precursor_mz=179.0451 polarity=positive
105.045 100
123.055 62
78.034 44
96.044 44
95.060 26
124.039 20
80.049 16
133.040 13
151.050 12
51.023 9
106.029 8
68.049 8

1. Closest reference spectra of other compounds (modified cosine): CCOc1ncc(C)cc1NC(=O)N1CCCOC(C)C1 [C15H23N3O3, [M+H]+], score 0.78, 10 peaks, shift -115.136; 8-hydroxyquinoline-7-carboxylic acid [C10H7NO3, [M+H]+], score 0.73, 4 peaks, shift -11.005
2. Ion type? [M+H]+
3. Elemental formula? C8H6N2O3
4. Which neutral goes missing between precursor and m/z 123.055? C2O2
5. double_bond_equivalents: 7
6. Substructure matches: carboxylic acid; lactam; pyridine
7. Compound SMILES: O=C1Cc2c(C(=O)O)ccnc2N1
8. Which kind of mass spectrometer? Orbitrap ID-X
9. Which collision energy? NCE 60%
